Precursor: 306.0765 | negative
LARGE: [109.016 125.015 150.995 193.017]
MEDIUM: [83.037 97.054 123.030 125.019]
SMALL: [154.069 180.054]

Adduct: [M-H]-
Formula: C13H14ClN5O2
Precursor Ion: C13H13ClN5O2-
Fragments: 150.995 C8H4ClO-, 123.030 C4H3N4O-, 109.016 C3HN4O-, 97.054 C3H5N4-, 83.037 C2H3N4-
Rdbe: 9
Name: 2-{3-[2-(4-chlorophenyl)acetamido]-1H-1,2,4-triazol-1-yl}-N-methylacetamide
Smiles: O=C(Cc1ccc(Cl)cc1)Nc1ncn(CC(=O)NC)n1
Instrument: Bruker timsTOF Pro 2
Collision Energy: 40 eV
Ccs: 173.4
